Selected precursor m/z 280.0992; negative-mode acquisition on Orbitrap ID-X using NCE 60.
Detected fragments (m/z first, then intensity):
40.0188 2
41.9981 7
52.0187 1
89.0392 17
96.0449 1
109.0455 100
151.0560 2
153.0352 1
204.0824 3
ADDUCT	[M-H]-
NEUTRAL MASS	281.1063
DIAGNOSTIC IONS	41.9981 = cyanate
FORMULA	C14H16FNO4
SMILES	Cc1cc(F)ccc1C(=O)NC1(C(=O)O)CCOCC1
